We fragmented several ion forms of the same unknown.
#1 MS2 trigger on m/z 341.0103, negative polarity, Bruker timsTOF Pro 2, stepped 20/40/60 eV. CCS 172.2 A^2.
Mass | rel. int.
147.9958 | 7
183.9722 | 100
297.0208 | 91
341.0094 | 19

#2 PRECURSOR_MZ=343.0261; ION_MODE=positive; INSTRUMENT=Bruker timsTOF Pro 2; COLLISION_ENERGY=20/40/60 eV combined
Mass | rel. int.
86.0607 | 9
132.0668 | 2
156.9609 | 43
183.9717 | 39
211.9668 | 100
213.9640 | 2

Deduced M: 342.0176 from 341.0103 as [M-H]-, 342.0188 from 343.0261 as [M+H]+.
Identify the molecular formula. C14H12Cl2N2O4
Assigned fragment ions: from the [M-H]- precursor, 297.0208 C13H11Cl2N2O2-, 183.9722 C8H4Cl2N-, 147.9958 C8H3ClN-
Compound: 4-(3,5-dichloro-1H-indole-2-carbonyl)morpholine-3-carboxylic acid
Structure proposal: O=C(O)C1COCCN1C(=O)c1[nH]c2ccc(Cl)cc2c1Cl
